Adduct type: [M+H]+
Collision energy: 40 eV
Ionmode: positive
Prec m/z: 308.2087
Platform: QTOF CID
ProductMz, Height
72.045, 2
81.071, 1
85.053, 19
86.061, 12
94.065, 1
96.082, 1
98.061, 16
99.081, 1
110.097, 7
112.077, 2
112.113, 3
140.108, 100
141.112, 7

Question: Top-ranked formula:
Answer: C15H25N5O2
Question: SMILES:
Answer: C1CC(Cn2nnnc2CN2CCOCC2C2CC2)CCO1
